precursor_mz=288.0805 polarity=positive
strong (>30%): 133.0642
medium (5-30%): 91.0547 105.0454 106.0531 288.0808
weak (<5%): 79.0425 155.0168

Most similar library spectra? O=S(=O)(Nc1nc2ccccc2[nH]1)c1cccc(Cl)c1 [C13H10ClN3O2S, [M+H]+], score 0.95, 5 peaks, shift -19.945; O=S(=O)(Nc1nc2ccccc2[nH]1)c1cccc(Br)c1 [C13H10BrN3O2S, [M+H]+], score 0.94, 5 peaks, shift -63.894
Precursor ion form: [M+H]+
Possible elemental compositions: C22H9N (-1.0 ppm), C14H13N3O2S (+1.3 ppm), C12H15FNO4P (+3.3 ppm), C15H14NO3P (+7.3 ppm); 42 CHNOPSFCl formulas within 10 ppm
Neutral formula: C14H13N3O2S
Proposed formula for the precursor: C14H14N3O2S+
Fragment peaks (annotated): 91.0547 C7H7+
Which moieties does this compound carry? sulfonamide, benzene ring, imidazole
Chemical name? N-(1H-1,3-benzodiazol-2-yl)-2-methylbenzene-1-sulfonamide
Structure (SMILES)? Cc1ccccc1S(=O)(=O)Nc1nc2ccccc2[nH]1
MS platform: Bruker timsTOF Pro 2
CE: stepped 20/40/60 eV
CCS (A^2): 160.4
